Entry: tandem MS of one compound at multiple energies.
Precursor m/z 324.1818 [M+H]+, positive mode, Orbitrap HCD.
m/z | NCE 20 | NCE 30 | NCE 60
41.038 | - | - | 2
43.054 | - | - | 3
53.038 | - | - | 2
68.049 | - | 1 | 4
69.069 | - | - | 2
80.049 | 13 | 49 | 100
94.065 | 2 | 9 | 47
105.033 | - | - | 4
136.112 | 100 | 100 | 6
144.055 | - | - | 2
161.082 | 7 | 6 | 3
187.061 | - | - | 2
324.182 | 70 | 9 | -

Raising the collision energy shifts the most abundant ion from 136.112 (C9H14N+) to 80.049 (C5H6N+).
fragments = 136.112 C9H14N+, 94.065 C6H8N+, 80.049 C5H6N+
formula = C18H21N5O
smiles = C(C)(C)CC(C(=O)Nc1cccc(-c2ncn[nH]2)c1)n1cccc1
